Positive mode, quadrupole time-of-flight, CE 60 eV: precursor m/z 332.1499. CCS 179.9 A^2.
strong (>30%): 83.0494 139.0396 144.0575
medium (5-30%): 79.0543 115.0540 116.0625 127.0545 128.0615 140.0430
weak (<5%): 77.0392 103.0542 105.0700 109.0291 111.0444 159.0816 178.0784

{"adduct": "[M+H]+", "neutral_mass": "331.1420", "fragments": "144.0575 C10H8O+; 139.0396 C7H7O3+; 128.0615 C10H8+; 127.0545 C10H7+; 83.0494 C5H7O+", "diagnostic_ions": "77.0392 = phenyl", "formula": "C18H21NO5", "smiles": "COc1cccc(C2CC(O)CN2C(=O)c2oc(CO)cc2C)c1"}
